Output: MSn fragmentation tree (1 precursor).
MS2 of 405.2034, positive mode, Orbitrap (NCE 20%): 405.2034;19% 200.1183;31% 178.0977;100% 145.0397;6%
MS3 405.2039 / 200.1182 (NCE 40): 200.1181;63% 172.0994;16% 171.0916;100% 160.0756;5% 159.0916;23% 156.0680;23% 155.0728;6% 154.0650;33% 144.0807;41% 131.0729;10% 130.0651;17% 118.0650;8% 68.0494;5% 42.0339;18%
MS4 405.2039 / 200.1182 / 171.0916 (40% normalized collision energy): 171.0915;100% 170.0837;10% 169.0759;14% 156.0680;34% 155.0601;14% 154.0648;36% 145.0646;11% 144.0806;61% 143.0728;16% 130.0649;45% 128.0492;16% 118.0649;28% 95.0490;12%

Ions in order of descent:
C22H25N6O2+, minus C10H11N3O2 gives C12H14N3+, minus CH3N gives C11H11N2+
{"adduct": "[M+H]+", "formula": "C22H24N6O2", "smiles": "Cn1nc2c(c1NC(=O)C(=O)N1CCc3c(cnn3-c3ccccc3)C1)CCCC2"}
